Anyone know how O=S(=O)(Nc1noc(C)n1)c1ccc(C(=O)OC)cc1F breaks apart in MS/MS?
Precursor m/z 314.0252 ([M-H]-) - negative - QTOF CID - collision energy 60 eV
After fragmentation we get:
- dominant: 133.0292	75.0231
- intermediate: 153.0358	91.0182	89.0387	83.0128
- minor: 95.0292	94.0215
CCS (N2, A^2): 168.9
